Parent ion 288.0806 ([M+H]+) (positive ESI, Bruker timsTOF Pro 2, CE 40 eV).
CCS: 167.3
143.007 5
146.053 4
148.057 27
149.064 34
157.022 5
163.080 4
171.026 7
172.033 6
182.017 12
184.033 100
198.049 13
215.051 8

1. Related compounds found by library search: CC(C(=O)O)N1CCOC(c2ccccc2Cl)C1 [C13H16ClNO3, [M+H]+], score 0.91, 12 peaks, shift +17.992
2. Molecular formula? C13H15ClFNO3
3. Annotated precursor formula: C13H16ClFNO3+
4. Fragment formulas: 198.049 C10H10ClFN+, 184.033 C9H8ClFN+, 182.017 C9H6ClFN+, 149.064 C9H8FN+, 148.057 C9H7FN+
5. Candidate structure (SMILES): CC(C(=O)O)N1CCOC(c2ccc(F)c(Cl)c2)C1
